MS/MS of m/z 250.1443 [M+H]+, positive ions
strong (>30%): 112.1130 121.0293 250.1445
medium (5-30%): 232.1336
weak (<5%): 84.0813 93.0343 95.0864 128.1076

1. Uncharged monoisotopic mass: 249.1365
2. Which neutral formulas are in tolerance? C14H19NO3 (+2.1 ppm), C11H20FNO4 (-2.5 ppm), C9H20ClN5O (+5.6 ppm), C7H16FN7O2 (+8.3 ppm); 8 CHNOPSFCl formulas within 10 ppm
3. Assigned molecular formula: C14H19NO3
4. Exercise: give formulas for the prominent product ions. 232.1336 C14H18NO2+; 121.0293 C7H5O2+; 112.1130 C7H14N+
5. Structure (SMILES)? CC1CCCN(C(=O)c2cccc(O)c2)C1CO
6. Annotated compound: 3-[2-(hydroxymethyl)-3-methylpiperidine-1-carbonyl]phenol
7. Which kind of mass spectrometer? Bruker timsTOF Pro 2
8. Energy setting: 20 eV
9. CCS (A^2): 156.2
